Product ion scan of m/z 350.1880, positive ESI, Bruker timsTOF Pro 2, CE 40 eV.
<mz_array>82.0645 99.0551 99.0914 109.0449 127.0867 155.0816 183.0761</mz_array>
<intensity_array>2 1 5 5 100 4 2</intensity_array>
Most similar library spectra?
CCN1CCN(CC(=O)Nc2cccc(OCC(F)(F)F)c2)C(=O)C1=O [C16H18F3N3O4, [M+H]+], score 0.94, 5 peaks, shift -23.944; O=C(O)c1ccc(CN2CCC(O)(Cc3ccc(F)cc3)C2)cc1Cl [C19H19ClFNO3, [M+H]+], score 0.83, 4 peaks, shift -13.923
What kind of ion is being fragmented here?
[M+H]+
Monoisotopic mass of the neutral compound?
349.1802
Possible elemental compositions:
C18H24FN3O3 (+1.6 ppm), C13H25ClFN7O (+4.0 ppm), C21H23N3O2 (+4.9 ppm), C12H26F3N3O5 (-5.0 ppm), C16H32NO3PS (-9.5 ppm); 39 CHNOPSFCl formulas within 10 ppm
Suggest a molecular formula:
C18H24FN3O3
Structure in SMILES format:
CCN1CCN(CC(=O)NCC(C)(C)c2ccccc2F)C(=O)C1=O
